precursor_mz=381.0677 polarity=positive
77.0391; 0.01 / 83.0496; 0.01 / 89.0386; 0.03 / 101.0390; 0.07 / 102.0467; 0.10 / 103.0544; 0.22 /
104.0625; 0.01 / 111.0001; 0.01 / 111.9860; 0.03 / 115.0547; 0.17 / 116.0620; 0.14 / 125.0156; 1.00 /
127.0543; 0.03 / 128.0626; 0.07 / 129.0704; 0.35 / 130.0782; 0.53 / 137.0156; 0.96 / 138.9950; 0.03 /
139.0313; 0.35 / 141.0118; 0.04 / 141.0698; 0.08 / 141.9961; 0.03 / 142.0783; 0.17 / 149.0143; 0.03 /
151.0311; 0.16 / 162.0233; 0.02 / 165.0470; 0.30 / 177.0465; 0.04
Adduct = [M+H]+
Neutral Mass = 380.0598
Candidate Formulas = C17H17ClN2O4S (+1.8 ppm), C23H12N2O2S (-4.0 ppm), C14H13ClN6O5 (-8.3 ppm), C28H9FO (-8.7 ppm), C15H16F4N2OS2 (-9.5 ppm); 190 CHNOPSFCl formulas within 10 ppm
Formula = C17H17ClN2O4S
Diagnostic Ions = 125.0156 = chlorobenzyl
Smiles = O=C(O)c1csc(CNC(=O)C2(c3ccc(Cl)cc3)CCOCC2)n1
Instrument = Bruker timsTOF Pro 2
Collision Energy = 60 eV
Ccs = 184.3
